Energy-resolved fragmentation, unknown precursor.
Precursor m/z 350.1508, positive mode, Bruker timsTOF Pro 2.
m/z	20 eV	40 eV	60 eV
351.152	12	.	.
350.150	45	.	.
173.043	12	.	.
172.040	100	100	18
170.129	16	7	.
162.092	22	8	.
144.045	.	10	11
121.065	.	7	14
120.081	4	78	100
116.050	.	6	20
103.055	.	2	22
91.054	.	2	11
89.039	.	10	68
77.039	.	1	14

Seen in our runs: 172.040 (C10H6NO2+) tops the low-energy scan, 120.081 (C8H10N+) tops the high-energy scan.
{"adduct": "[M+H]+", "fragments": "172.040 C10H6NO2+, 162.092 C10H12NO+, 144.045 C9H6NO+, 120.081 C8H10N+, 116.050 C8H6N+, 103.055 C8H7+, 91.054 C7H7+, 89.039 C7H5+", "formula": "C20H19N3O3", "smiles": "O=C(C)Nc1ccc(CCNC(=O)c2ccc(-c3cnco3)cc2)cc1"}
